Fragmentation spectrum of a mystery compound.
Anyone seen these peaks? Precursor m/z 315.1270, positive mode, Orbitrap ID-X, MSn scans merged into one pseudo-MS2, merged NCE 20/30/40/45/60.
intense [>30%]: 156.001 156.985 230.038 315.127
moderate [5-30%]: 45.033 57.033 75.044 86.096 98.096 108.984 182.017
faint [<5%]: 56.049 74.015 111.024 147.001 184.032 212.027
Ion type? [M+H]+. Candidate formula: C15H20ClFN2O2. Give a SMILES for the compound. c1c(F)cc(C(=O)NC(CO)CN2CCCCC2)cc1Cl.
